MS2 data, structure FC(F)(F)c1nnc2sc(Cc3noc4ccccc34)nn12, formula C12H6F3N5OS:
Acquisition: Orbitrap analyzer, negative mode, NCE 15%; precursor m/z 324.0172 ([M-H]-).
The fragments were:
57.9750/28
118.0288/100 C7H4NO-
166.9757/27
167.9834/39
192.9786/12 C4F3N4S-
204.9785/19 C5F3N4S-
205.9863/42
229.0172/12
